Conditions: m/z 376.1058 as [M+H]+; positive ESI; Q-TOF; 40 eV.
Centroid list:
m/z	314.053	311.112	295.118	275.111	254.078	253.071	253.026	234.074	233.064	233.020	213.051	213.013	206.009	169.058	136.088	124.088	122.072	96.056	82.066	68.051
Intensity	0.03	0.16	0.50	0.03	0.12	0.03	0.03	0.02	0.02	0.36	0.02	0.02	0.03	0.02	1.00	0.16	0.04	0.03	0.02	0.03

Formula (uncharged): C14H16F3N5O2S. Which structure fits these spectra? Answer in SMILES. Cc1nnc(CNc2ccc(S(N)(=O)=O)cc2C(F)(F)F)n1C1CC1. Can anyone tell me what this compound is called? 4-{[(4-cyclopropyl-5-methyl-4H-1,2,4-triazol-3-yl)methyl]amino}-3-(trifluoromethyl)benzene-1-sulfonamide.
